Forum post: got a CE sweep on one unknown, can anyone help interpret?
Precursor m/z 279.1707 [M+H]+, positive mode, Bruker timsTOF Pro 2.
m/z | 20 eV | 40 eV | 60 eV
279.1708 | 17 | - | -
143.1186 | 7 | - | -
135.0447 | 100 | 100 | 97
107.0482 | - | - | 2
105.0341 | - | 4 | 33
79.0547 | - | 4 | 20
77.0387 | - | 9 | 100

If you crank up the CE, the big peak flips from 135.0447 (C8H7O2+) to 77.0387 (C6H5+).
1. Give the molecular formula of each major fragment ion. 135.0447 C8H7O2+; 105.0341 C7H5O+; 79.0547 C6H7+; 77.0387 C6H5+
2. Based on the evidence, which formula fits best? C15H22N2O3
3. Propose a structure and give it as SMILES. O1COc2cc(CN3CCN(CCOC)CC3)ccc21
